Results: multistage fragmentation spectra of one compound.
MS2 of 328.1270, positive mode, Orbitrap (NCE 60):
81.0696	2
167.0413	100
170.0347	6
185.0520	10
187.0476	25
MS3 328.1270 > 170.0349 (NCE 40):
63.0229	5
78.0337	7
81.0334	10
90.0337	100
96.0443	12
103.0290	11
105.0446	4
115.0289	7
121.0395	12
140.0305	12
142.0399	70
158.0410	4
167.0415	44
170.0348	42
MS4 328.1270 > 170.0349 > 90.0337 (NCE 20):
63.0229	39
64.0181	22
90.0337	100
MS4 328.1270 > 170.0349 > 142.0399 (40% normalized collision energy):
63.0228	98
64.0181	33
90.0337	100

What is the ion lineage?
C15H17F3N3O2+ -(C6H13F3O)-> C9H4N3O+ -(C3N2O)-> C6H4N+
C15H17F3N3O2+ -(C6H13F3O)-> C9H4N3O+ -(CO)-> C8H4N3+
1. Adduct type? [M+H]+
2. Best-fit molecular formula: C15H16F3N3O2
3. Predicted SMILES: O=C(NC1CCC(O)CC1)c1c(C(F)(F)F)nc2ccccn12
